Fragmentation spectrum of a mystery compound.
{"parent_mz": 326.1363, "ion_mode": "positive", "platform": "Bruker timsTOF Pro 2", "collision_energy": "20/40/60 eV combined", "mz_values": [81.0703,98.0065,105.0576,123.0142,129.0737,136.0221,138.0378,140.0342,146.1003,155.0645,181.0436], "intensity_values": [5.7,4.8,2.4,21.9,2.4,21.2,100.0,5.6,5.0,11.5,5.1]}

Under [M+H]+, neutral M equals 326.1363 - 1.0073 = 325.1290 Da.
Exam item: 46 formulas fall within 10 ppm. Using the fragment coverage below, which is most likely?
C10H18F3N7S -1.9 ppm, 100%
C15H23N3OS2 +2.4 ppm, 100%
C17H24ClNOS +7.1 ppm, 97%
Both C15H23N3OS2 and C10H18F3N7S account for the product ions equally. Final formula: C15H23N3OS2 (+2.4 ppm, RDBE 6).
Key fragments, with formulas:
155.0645 C7H11N2S+, loss of C8H13NOS
138.0378 C7H8NS+, loss of C8H16N2OS
136.0221 C7H6NS+, loss of C8H18N2OS
123.0142 C6H5NS+, loss of C9H19N2OS
81.0703 C6H9+, loss of C9H15N3OS2
Which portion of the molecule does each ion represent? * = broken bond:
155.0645 *NC(c1nccs1)C1CC1
138.0378 *C(c1nccs1)C1CC1
136.0221 *C(c1nccs1)C1CC1
81.0703 *C1CCCCC1*
In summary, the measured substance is CSC1CCCCC1NC(=O)NC(c1nccs1)C1CC1, of composition C15H23N3OS2.
Spatial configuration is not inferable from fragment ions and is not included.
